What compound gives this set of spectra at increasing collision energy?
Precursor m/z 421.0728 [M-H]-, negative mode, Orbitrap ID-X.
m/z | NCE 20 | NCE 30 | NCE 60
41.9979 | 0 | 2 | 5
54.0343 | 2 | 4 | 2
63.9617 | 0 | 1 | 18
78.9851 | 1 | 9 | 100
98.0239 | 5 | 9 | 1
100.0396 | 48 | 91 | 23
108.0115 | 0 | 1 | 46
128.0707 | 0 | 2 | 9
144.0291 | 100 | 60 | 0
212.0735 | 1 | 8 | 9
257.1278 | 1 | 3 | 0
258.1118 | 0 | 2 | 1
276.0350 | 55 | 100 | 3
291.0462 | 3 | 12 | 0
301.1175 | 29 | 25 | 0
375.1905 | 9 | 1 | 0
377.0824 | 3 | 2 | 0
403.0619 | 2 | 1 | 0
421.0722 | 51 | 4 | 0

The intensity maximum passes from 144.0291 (C5H6NO4-) at low energy to 78.9851 (CH3O2S-) at high energy.
Composition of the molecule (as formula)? C15H22N2O8S2
Q: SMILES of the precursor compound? Cc1ccc(S(=O)(=O)NC(CCC(=O)O)C(=O)O)c(C)c1N(C)S(C)(=O)=O
